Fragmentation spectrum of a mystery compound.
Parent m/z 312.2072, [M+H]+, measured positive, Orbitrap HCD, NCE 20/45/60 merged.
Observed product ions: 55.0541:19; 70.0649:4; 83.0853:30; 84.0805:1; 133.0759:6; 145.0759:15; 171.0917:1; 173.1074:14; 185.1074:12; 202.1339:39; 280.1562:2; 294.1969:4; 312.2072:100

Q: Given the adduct [M+H]+, what is the neutral mass? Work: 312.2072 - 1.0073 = 311.1999 Da.
Mass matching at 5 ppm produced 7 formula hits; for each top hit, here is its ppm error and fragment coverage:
C19H25N3O +0.5 ppm, 100%
C9H23F2N9O +1.8 ppm, 85%
C11H29N5O3S +2.6 ppm, 49%
C16H26FN3O2 -3.2 ppm, 44%
Fragment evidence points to C19H25N3O; deviation +0.5 ppm, 9 rings plus double bonds.
The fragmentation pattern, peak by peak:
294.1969 C19H24N3+, loss of water (H2O)
202.1339 C12H16N3+, loss of C7H10O
185.1074 C12H13N2+, loss of C7H13NO
173.1074 C11H13N2+, loss of C8H13NO
145.0759 C9H9N2+, loss of C10H17NO
133.0759 C8H9N2+, loss of C11H17NO
83.0853 C6H11+, loss of C13H15N3O
70.0649 C4H8N+, loss of C15H18N2O
55.0541 C4H7+, loss of C15H19N3O
With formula C19H25N3O, the structure that explains the spectrum is c1ccc2[nH]c(C3CCCN(C(=O)C4CCCCC4)C3)nc2c1.
Heads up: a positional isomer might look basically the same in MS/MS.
